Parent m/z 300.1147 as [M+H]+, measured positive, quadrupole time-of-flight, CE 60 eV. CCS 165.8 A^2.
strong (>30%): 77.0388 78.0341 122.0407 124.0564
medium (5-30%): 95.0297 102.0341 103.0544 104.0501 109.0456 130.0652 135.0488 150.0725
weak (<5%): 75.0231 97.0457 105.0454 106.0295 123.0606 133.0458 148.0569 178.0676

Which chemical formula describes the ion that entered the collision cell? C16H15FN3O2+
What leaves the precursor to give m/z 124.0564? C9H8N2O2
From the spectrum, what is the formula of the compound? C16H14FN3O2
Unsaturation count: 11
Functional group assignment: amide, lactam, benzene ring, pyridine, aryl fluoride
Annotation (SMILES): O=C1C(NC(=O)c2ccccn2)CCN1c1ccccc1F
